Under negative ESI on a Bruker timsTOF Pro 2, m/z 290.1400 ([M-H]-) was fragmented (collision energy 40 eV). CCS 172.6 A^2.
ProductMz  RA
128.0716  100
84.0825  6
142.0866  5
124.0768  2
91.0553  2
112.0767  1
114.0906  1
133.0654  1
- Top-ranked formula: C16H21NO4
- Best-matching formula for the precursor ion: C16H20NO4-
- What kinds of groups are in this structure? carboxylic acid; amide; benzene ring; piperidine
- Proposed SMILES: O=C(O)C1CCCCN1C(=O)COCCc1ccccc1
